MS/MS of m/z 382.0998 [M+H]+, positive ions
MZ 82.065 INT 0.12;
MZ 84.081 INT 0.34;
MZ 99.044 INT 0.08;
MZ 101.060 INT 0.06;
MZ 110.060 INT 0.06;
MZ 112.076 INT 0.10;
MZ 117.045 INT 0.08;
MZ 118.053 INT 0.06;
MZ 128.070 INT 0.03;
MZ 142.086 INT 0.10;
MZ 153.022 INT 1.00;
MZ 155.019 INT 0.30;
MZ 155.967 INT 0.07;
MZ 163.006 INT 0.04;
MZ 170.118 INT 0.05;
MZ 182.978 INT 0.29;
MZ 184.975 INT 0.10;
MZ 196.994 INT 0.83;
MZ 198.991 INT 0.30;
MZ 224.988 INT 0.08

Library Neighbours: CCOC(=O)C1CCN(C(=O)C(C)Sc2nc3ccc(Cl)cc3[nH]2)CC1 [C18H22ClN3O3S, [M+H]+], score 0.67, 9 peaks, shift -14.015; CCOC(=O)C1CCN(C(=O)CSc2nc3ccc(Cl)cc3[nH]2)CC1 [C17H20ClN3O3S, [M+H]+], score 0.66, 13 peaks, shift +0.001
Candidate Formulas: C13H18F6NO3P (-0.9 ppm), C17H20ClN3O3S (+3.0 ppm), C12H26ClFNO5PS (-4.4 ppm), C20H13F6N (-7.1 ppm); 149 CHNOPSFCl formulas within 10 ppm
Formula: C17H20ClN3O3S
Fragments: 196.994 C8H6ClN2S+; 182.978 C7H4ClN2S+; 153.022 C7H6ClN2+; 84.081 C5H10N+; 82.065 C5H8N+
Name: ethyl 1-{2-[(5-chloro-1H-1,3-benzodiazol-2-yl)sulfanyl]acetyl}piperidine-3-carboxylate
Smiles: CCOC(=O)C1CCCN(C(=O)CSc2nc3cc(Cl)ccc3[nH]2)C1
Instrument: Bruker timsTOF Pro 2
Collision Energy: 60 eV
Ccs: 191.8
